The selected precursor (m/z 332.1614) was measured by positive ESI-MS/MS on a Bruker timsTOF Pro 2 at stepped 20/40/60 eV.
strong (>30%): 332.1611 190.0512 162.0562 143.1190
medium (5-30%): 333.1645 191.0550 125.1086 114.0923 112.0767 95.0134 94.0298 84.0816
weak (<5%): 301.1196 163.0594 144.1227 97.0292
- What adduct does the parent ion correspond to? [M+H]+
- Best-fit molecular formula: C17H21N3O4
- Substructure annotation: amide; piperidine; furan
- Structure, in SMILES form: CNC(=O)C1CCCN(C(=O)Cc2nc(-c3ccco3)oc2C)C1
